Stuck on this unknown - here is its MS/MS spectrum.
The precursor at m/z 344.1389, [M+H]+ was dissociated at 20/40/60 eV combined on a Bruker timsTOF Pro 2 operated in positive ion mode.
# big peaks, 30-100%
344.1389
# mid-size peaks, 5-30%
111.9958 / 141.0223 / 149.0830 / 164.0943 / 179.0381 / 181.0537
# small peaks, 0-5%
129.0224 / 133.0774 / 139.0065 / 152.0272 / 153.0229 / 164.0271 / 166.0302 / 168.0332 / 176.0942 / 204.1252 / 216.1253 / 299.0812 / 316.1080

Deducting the [M+H]+ adduct from the precursor gives 344.1389 - 1.0073 = 343.1316 Da.
Formula: C16H18ClN7, +1.2 ppm, RDBE 11 (one of 57 candidates at 10 ppm).
Main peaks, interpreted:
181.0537 C9H10ClN2+, loss of C7H9N5
179.0381 C9H8ClN2+, loss of C7H11N5
149.0830 C7H9N4+, loss of C9H10ClN3
141.0223 C6H6ClN2+, loss of C10H13N5
111.9958 C5H3ClN+, loss of C11H16N6
Annotation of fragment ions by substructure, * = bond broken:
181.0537 *C1CCN(c2ncccc2Cl)C1
179.0381 *C1CCN(c2ncccc2Cl)C1
149.0830 *c1ccc2nnc(CC)n2n1
111.9958 *c1ncccc1Cl
Everything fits CCc1nnc2ccc(NC3CCN(c4ncccc4Cl)C3)nn12, a C16H18ClN7 molecule.
